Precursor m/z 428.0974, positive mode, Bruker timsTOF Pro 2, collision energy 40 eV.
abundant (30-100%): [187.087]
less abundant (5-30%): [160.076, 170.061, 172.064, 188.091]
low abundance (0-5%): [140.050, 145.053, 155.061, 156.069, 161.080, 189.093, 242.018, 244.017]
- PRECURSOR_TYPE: [M+H]+
- Proposed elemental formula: C21H22BrN3O2
- Resolved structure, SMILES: COc1ccc(-c2n[nH]cc2CN2CCOC(c3ccccc3Br)C2)cc1
